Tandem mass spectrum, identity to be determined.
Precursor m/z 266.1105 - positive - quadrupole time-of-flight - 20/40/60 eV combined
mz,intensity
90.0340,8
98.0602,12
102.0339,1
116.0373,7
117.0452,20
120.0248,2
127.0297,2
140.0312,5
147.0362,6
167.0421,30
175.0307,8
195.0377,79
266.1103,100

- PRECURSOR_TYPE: [M+H]+
- Neutral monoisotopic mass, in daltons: 265.1027
- What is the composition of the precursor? C13H14F2N3O+
- Which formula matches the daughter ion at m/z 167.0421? C8H5F2N2+
- Suggest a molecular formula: C13H13F2N3O
- RDBE: 8
- Which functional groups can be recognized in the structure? amide, benzene ring, pyrrolidine, imidazole
- Give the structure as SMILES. O=C(c1ccc2[nH]c(C(F)F)nc2c1)N1CCCC1
- Annotated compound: 2-(difluoromethyl)-5-(pyrrolidine-1-carbonyl)-1H-1,3-benzodiazole
